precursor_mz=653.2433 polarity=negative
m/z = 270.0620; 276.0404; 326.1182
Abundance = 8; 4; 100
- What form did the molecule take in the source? [2M-H]-
- Best-fit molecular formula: C14H21N3O4S
- Annotate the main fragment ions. 326.1182 C14H20N3O4S-
- How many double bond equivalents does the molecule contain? 6
- Instrument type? Bruker timsTOF Pro 2
- CE: stepped 20/40/60 eV
- CCS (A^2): 250.9
